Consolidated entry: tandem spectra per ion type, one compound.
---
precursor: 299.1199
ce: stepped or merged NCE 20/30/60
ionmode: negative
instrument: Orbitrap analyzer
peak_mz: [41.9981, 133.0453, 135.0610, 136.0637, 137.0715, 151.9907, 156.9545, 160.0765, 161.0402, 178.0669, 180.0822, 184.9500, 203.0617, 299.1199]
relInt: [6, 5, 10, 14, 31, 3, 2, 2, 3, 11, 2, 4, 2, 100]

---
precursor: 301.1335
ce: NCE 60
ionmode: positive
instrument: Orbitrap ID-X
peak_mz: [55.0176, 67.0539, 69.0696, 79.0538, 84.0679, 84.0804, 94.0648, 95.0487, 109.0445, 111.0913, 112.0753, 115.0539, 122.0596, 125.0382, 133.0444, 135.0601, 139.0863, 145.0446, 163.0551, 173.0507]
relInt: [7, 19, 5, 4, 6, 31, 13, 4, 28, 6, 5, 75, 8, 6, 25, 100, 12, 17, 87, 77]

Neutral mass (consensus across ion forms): 300.1272 from 299.1199 as [M-H]-; 300.1262 from 301.1335 as [M+H]+
Elemental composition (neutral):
C17H17FN2O2
Which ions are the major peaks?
from the [M-H]- precursor, 178.0669 C10H9FNO-; 137.0715 C7H9N2O-; 136.0637 C7H8N2O-; 135.0610 C9H8F-; 41.9981 CNO-
In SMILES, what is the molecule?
O=C(Nc1noc2c1CCCC2)C1CC1c1ccc(F)cc1
Which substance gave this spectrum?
2-(4-fluorophenyl)-N-(4,5,6,7-tetrahydro-1,2-benzoxazol-3-yl)cyclopropane-1-carboxamide
